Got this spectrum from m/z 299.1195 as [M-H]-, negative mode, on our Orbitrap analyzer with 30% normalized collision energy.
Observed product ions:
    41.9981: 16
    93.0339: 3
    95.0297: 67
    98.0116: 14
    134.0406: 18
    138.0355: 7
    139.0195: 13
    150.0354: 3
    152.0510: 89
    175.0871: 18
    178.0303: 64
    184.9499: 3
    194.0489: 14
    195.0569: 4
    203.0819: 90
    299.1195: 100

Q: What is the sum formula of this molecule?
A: C17H17FN2O2
Q: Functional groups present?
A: amide, benzene ring, aryl fluoride
Q: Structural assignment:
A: CC(NC(=O)CNC(=O)c1cccc(F)c1)c1ccccc1
